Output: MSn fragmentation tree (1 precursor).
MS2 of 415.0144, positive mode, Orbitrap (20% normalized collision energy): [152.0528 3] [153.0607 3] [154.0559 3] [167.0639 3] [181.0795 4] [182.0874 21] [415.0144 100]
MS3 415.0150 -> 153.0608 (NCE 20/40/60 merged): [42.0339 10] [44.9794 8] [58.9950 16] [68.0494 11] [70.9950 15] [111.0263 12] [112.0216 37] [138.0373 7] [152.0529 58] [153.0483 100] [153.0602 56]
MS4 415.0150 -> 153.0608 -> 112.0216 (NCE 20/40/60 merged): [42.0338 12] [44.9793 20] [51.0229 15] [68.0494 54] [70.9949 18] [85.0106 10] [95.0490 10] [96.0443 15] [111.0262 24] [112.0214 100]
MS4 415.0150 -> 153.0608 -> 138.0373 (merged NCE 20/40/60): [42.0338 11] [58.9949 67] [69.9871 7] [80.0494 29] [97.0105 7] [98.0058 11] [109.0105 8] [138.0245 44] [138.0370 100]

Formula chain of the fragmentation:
C16H20BrN2O2S2+ -(C8H9BrNO2S)-> C8H11NS+ -(C3H5)-> C5H6NS+
C16H20BrN2O2S2+ -(C8H9BrNO2S)-> C8H11NS+ -(CH3)-> C7H8NS+
1. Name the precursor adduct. [M+H]+
2. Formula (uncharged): C16H19BrN2O2S2
3. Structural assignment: Cc1ccc(Br)c(S(=O)(=O)N(C)C2CCCc3nc(C)sc32)c1
